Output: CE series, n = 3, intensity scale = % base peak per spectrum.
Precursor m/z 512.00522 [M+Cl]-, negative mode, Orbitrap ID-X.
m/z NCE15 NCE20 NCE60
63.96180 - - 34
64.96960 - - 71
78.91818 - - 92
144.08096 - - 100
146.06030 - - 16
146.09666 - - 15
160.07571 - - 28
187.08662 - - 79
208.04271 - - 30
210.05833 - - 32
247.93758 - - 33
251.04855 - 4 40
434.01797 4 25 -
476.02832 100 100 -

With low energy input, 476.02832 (C20H19BrN3O4S-) is the prominent product ion; with high energy input, 144.08096 (C10H10N-) is.
Q: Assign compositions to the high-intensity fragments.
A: 476.02832 C20H19BrN3O4S-; 434.01797 C18H17BrN3O3S-; 247.93758 C7H7BrNO2S-; 210.05833 C10H12NO2S-; 208.04271 C10H10NO2S-; 187.08662 C11H11N2O-; 146.09666 C10H12N-; 144.08096 C10H10N-
Q: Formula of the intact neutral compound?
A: C20H20BrN3O4S
Q: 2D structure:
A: CC(=O)Nc1onc(C)c1-c1ccc(C)c(S(=O)(=O)NCc2ccc(Br)cc2)c1
Q: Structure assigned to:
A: N-[4-(3-{[(4-BROMOPHENYL)METHYL]SULFAMOYL}-4-METHYLPHENYL)-3-METHYL-1,2-OXAZOL-5-YL]ACETAMIDE
